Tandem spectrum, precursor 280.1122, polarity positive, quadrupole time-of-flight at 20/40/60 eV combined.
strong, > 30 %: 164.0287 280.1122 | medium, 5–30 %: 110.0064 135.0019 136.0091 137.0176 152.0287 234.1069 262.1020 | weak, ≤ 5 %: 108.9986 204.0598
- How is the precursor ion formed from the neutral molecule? [M+H]+
- What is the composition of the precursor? C13H18N3O2S+
- What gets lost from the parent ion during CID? H2O (water) to 262.1020; CH2O2 (formic acid (or H2O + CO)) to 234.1069
- Formula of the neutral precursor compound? C13H17N3O2S
- Groups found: carboxylic acid; thiophene; pyrimidine
- Annotated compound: 2-ethyl-2-[({thieno[3,2-d]pyrimidin-4-yl}amino)methyl]butanoic acid
- Identify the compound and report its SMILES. CCC(CC)(CNc1ncnc2ccsc12)C(=O)O
